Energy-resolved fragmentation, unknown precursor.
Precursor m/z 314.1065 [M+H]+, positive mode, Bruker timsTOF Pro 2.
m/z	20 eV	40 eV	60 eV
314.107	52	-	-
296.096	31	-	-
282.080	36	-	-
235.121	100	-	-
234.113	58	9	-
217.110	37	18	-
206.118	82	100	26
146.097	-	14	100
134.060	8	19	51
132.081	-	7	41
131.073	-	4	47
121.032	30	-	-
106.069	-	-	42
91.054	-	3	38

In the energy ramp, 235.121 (C13H17NO3+) starts as the base peak and 146.097 (C10H12N+) ends as it.
Fragment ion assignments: 296.096 C14H18NO4S+, 282.080 C13H16NO4S+, 235.121 C13H17NO3+, 234.113 C13H16NO3+, 217.110 C13H15NO2+, 206.118 C12H16NO2+, 146.097 C10H12N+, 134.060 C8H8NO+. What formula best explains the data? C14H19NO5S. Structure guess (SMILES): COC(=O)c1ccc(NC(=O)C(C)(C)S(C)(=O)=O)cc1C.
